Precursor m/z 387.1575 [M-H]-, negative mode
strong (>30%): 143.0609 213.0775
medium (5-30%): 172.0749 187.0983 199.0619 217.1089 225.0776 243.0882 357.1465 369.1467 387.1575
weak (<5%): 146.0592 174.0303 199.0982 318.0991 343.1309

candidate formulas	C21H20N6O2 (0.0 ppm), C13H22ClFN10O (-0.7 ppm), C14H26F2N2O8 (-2.4 ppm), C26H25FS (-3.4 ppm); 54 CHNOPSFCl formulas within 5 ppm
formula	C21H20N6O2
precursor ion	C21H19N6O2-
fragments	243.0882 C12H11N4O2-; 213.0775 C11H9N4O-; 143.0609 C9H7N2-
rdbe	15
smiles	O=C(Nc1ccc2nc(N3CCOCC3)[nH]c2c1)c1cn[nH]c1-c1ccccc1
name	N-[2-(morpholin-4-yl)-1H-1,3-benzodiazol-5-yl]-3-phenyl-1H-pyrazole-4-carboxamide
instrument	Orbitrap ID-X
collision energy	NCE 45
